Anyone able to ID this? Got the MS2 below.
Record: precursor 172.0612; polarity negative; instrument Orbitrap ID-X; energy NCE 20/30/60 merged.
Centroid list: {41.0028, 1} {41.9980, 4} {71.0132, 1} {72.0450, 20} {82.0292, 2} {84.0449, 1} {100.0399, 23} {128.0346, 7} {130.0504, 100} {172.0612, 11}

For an [M-H]- ion, the uncharged species has mass 172.0612 + 1.0073 = 173.0685 Da.
Nothing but C7H11NO4 fits inside 5 ppm (-1.9 ppm off, RDBE 3).
Major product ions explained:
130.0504 C5H8NO3-, loss of ketene (C2H2O)
128.0346 C5H6NO3-, loss of C2H4O
100.0399 C4H6NO2-, loss of C3H4O2
72.0450 C3H6NO-, loss of C4H4O3
41.9980 CNO-, loss of C6H10O3; cyanate
Class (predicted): Carboxylic acids and derivatives / Amino acids, peptides, and analogues
Formula C7H11NO4 - structure CC(=O)N1CC(O)CC1C(=O)O.
